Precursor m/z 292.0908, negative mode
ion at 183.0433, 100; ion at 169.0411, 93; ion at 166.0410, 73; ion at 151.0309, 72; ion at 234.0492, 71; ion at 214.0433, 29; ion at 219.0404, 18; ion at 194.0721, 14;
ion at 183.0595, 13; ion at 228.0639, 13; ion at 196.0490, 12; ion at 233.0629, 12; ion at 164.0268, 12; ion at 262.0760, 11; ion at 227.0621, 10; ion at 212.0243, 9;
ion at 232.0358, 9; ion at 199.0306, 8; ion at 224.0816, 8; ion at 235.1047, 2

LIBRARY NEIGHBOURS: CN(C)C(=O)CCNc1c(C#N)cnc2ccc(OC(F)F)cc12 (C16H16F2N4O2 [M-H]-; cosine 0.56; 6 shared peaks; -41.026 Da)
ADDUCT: [M-H]-
FORMULA: C14H13F2N3O2
FRAGMENTS: 234.0492 C11H6F2N3O-; 227.0621 C13H8FN2O-; 224.0816 C13H10N3O-; 194.0721 C12H8N3-; 169.0411 C10H5N2O-; 166.0410 C10H4N3-
RDBE: 9
NAME: 6-(difluoromethoxy)-4-[(1-hydroxypropan-2-yl)amino]quinoline-3-carbonitrile
SMILES: CC(CO)Nc1c(C#N)cnc2ccc(OC(F)F)cc12
INSTRUMENT: Bruker timsTOF Pro 2
COLLISION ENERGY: 40 eV
CCS: 169.4
